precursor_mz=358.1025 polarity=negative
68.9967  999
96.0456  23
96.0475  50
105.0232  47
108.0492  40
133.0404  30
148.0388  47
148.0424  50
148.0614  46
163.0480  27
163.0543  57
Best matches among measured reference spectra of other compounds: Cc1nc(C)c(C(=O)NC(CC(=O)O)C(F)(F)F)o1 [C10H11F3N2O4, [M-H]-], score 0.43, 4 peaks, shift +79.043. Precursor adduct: [M-H]-. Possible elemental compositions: C15H16F3N3O4 (+1.4 ppm), C11H20F6NO3P (+3.6 ppm), C17H23ClFNO2S (-6.8 ppm), C18H21N3OS2 (-7.9 ppm); 91 CHNOPSFCl formulas within 10 ppm. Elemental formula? C15H16F3N3O4. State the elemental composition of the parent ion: C15H15F3N3O4-. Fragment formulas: 148.0388 C6H5F3N-; 133.0404 C7H5N2O-; 68.9967 CF3-. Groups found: alcohol; urea; piperidine; furan; trifluoromethyl. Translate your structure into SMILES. Cc1occc1-c1cc(NC(=O)N2CCC(O)(C(F)(F)F)CC2)no1. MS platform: Bruker timsTOF Pro 2. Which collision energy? 60 eV. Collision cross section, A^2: 185.3.
